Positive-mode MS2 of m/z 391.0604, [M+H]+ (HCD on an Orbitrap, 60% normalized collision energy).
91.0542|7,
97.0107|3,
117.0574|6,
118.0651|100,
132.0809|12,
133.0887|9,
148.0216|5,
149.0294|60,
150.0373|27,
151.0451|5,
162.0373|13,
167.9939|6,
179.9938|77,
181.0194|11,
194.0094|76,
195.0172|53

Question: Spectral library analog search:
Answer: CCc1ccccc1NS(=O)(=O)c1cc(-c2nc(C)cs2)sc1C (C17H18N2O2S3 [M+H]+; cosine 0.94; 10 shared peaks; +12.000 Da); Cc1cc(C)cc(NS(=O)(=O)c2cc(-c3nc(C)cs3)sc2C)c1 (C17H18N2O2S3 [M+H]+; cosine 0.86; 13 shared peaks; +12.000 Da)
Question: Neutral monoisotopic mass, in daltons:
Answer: 390.0530
Question: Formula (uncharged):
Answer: C18H18N2O2S3
Question: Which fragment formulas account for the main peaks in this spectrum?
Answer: 195.0172 C9H9NS2+; 194.0094 C9H8NS2+; 181.0194 C8H7NO2S+; 179.9938 C8H6NS2+; 150.0373 C8H8NS+; 149.0294 C8H7NS+; 132.0809 C9H10N+; 118.0651 C8H8N+
Question: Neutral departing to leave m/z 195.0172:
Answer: C9H10NO2S
Question: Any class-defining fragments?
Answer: 91.0542 = benzyl/tropylium
Question: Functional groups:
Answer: aniline nitrogen, sulfonamide, benzene ring, thiophene, thiazole
Question: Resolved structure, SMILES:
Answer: c1sc(-c2cc(S(=O)(=O)N3c4ccccc4CC3C)c(C)s2)nc1C
